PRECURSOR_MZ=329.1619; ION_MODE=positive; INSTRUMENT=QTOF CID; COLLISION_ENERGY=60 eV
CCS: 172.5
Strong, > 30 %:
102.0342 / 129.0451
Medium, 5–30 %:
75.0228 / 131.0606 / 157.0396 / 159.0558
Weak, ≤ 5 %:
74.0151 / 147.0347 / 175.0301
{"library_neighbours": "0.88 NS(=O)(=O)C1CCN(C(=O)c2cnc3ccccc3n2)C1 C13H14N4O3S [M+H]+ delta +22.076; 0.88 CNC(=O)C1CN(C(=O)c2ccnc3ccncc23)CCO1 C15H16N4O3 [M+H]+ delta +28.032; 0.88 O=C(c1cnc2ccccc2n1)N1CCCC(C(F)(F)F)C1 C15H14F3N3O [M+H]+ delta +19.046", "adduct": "[M+H]+", "neutral_mass": "328.1535", "candidate_formulas": "C17H20N4O3 (+3.3 ppm), C14H24ClF3N2O (+5.2 ppm), C17H23ClF2N2 (+8.7 ppm); 43 CHNOPSFCl formulas within 10 ppm", "formula": "C17H20N4O3", "rdbe": "10", "smiles": "CNC(=O)CC1(O)CCCN(C(=O)c2ccnc3ccncc23)C1"}
